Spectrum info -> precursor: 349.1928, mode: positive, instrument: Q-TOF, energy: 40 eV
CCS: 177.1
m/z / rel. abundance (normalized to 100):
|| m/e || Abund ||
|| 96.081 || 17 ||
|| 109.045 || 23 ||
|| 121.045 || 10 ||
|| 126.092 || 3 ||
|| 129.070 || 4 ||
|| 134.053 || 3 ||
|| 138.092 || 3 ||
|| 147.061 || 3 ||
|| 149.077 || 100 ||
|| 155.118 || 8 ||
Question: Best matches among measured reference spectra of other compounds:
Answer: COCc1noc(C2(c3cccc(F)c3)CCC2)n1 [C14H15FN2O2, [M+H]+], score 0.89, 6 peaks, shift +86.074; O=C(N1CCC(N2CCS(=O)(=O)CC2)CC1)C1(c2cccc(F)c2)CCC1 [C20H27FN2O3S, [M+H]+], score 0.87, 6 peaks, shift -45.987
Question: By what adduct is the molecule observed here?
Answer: [M+H]+
Question: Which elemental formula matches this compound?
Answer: C19H25FN2O3
Question: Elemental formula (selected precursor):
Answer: C19H26FN2O3+
Question: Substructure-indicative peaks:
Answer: 109.045 = fluorobenzyl
Question: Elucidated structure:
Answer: c1(C2(C(=O)N3CCCC(O)(CC(=O)NC)C3)CCC2)cccc(F)c1
